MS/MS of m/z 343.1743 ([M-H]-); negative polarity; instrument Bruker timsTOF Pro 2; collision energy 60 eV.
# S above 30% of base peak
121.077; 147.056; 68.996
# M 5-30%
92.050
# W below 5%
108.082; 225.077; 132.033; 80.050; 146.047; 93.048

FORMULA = C16H23F3N4O
GROUPS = tertiary amine, urea, pyridine, trifluoromethyl
SMILES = Cc1cc(NC(=O)N2CCN(CC(F)(F)F)CC(C)C2)c(C)cn1
